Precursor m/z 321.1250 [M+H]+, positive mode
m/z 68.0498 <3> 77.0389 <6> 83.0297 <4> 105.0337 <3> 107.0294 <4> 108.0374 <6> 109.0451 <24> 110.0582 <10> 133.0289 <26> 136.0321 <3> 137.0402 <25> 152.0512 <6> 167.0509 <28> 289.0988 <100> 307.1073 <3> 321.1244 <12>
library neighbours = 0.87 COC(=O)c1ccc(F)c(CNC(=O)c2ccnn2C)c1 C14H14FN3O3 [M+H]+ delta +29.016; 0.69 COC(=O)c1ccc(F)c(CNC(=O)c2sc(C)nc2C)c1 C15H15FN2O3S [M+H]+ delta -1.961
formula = C16H17FN2O4
diagnostic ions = 109.0451 = fluorobenzyl, 105.0337 = benzoyl, 77.0389 = phenyl
rdbe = 9
name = methyl 3-{[2-(3,5-dimethyl-1,2-oxazol-4-yl)acetamido]methyl}-4-fluorobenzoate
smiles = C(C(=O)NCc1cc(C(=O)OC)ccc1F)c1c(C)noc1C
instrument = Bruker timsTOF Pro 2
collision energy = 20/40/60 eV combined
ccs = 167.7
